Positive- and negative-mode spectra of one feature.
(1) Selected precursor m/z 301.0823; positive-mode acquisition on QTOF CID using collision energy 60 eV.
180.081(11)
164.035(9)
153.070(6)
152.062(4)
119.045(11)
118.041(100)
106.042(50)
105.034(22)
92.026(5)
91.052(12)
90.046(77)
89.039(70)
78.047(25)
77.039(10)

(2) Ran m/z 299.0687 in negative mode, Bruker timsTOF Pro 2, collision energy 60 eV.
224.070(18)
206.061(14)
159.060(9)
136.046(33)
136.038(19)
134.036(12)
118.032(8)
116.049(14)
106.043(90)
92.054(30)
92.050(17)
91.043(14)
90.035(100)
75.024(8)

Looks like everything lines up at 300.0750 from 301.0823 as [M+H]+; 300.0760 from 299.0687 as [M-H]- neutral.
Anyone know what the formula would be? C15H12N2O5. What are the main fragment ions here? from the [M+H]+ precursor, 118.041 C8H6O+; 106.042 C7H6O+; 90.046 C7H6+; 89.039 C7H5+; 78.047 C6H6+. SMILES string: Cc1cc(C(=O)Nc2cccc(C(=O)O)c2)ccc1[N+](=O)[O-].
